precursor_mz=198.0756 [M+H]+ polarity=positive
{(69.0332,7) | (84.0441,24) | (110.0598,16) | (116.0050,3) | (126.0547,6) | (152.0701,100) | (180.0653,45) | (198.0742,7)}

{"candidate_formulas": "C7H13F2NOS (-1.4 ppm), C9H11NO4 (-2.5 ppm), C10H12FNS (+4.4 ppm)", "formula": "C9H11NO4", "fragments": "180.0653 C9H10NO3+, 152.0701 C8H10NO2+, 126.0547 C6H8NO2+, 110.0598 C6H8NO+, 84.0441 C4H6NO+", "class": "Organic acids and derivatives / Carboxylic acids and derivatives", "smiles": "Cc1cc(O)cc(=O)n1C(C)C(=O)O", "instrument": "Orbitrap ID-X", "collision_energy": "30% (normalized)"}
